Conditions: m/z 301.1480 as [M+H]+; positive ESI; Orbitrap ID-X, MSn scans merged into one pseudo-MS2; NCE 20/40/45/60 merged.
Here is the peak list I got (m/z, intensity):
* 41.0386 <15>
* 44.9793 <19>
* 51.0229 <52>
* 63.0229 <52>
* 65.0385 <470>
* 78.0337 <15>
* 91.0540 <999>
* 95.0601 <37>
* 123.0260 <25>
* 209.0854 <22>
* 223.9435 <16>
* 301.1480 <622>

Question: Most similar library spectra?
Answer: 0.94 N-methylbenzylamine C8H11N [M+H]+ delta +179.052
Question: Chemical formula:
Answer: C16H20N4S
Question: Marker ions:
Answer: 91.0540 = benzyl/tropylium
Question: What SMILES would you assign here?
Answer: Cc1nsc(N2CC3CN(Cc4ccccc4)CC3C2)n1
